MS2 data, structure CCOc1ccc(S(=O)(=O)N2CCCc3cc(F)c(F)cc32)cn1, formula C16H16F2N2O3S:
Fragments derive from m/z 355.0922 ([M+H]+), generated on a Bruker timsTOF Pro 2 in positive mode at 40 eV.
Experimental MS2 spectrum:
s, >30%: m/z 95.037, 123.069, 160.008, 168.063, 169.071
m, 5-30%: m/z 188.039
w, <5%: m/z 77.026, 78.034, 112.040, 148.057, 153.040, 154.047, 166.067, 327.062
Collision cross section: 178.3
